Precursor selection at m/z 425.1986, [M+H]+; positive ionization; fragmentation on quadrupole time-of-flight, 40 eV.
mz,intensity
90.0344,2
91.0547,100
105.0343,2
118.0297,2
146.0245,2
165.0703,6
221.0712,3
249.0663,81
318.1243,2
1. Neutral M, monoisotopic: 424.1899
2. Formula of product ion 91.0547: C7H7+
3. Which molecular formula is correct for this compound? C26H24N4O2
4. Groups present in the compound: amide, tertiary amine, benzene ring, piperazine
5. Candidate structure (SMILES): O=C(c1ccc(-c2nnc(-c3ccccc3)o2)cc1)N1CCN(Cc2ccccc2)CC1
